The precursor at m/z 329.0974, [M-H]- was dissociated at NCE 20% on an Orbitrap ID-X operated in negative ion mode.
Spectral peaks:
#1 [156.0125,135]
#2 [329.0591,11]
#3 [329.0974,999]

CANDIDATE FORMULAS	C9H20ClFN6O2S (+1.7 ppm), C15H23O4PS (-2.4 ppm), C17H18N2O3S (+2.6 ppm), C8H23N6O2PS2 (-4.5 ppm), C13H18N2O8 (-5.0 ppm); 35 CHNOPSFCl formulas within 5 ppm
FORMULA	C17H18N2O3S
FRAGMENTS	156.0125 C6H6NO2S-
SMILES	O=C1CC(CNS(=O)(=O)c2ccccc2)CN1c1ccccc1
